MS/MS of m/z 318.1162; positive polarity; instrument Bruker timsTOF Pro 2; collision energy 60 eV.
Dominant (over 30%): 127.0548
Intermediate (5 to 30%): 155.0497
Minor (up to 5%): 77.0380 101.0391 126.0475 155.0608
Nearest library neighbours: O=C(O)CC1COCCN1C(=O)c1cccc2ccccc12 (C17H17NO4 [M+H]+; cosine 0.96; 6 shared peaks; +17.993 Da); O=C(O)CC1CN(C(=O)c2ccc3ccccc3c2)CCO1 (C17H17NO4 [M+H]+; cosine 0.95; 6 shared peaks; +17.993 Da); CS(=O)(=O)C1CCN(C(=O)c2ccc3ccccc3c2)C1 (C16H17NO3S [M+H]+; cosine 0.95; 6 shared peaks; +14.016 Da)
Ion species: [M+H]+
Candidate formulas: C15H13F2N5O (+0.3 ppm), C17H19NO3S (+1.1 ppm), C12H22F3NOS2 (-1.8 ppm), C9H23N3O5S2 (+3.2 ppm), C10H19F3N3O3P (-8.5 ppm); 48 CHNOPSFCl formulas within 10 ppm
Candidate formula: C17H19NO3S
Parent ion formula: C17H20NO3S+
Identify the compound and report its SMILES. CC1C(C)S(=O)(=O)CCN1C(=O)c1ccc2ccccc2c1
Name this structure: 2,3-dimethyl-4-(naphthalene-2-carbonyl)-1lambda6-thiomorpholine-1,1-dione
